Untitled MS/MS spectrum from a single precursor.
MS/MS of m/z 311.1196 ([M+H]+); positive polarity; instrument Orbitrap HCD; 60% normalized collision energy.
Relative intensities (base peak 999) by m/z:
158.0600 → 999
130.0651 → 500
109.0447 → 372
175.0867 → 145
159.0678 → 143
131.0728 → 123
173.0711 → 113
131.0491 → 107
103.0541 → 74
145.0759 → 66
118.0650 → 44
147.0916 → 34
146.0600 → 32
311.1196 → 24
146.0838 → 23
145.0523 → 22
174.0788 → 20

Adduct [M+H]+ -> M = 311.1196 - 1.0073 = 310.1123 Da
Taking C18H15FN2O2 from the 26 candidates at 5 ppm (+1.8 ppm error, RDBE 12).
The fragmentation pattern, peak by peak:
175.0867 C10H11N2O+, loss of C8H5FO
173.0711 C10H9N2O+, loss of C8H7FO
159.0678 C10H9NO+, loss of C8H7FNO
158.0600 C10H8NO+, loss of C8H8FNO
131.0728 C9H9N+, loss of C9H7FNO2
130.0651 C9H8N+, loss of C9H8FNO2
109.0447 C7H6F+, loss of C11H10N2O2; fluorobenzyl
The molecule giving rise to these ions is O=C(Cc1ccc(F)cc1)NCc1ccc(-c2ccoc2)nc1 (C18H15FN2O2).
